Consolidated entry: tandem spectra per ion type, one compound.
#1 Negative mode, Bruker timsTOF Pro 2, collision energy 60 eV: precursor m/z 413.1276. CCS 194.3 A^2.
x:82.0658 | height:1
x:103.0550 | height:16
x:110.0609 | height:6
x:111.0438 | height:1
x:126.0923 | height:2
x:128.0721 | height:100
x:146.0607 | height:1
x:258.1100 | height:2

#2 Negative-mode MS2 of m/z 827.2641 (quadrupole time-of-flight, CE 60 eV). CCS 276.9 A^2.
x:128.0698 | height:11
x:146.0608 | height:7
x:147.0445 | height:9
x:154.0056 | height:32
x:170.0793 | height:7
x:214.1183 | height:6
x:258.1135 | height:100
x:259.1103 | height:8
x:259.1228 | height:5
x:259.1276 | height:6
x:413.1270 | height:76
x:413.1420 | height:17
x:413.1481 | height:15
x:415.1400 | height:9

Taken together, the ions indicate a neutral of 414.1349 from 413.1276 as [M-H]-, 414.1357 from 827.2641 as [2M-H]-.
Formula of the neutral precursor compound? C22H23ClN2O4. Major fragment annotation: from the [2M-H]- precursor, 413.1270 C22H22ClN2O4-; 258.1135 C15H16NO3-; 154.0056 C7H5ClNO-; 146.0608 C9H8NO-; 128.0698 C6H10NO2-. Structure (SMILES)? O=C(CC(NC(=O)c1ccccc1Cl)c1ccccc1)NC1CCC(C(=O)O)C1.
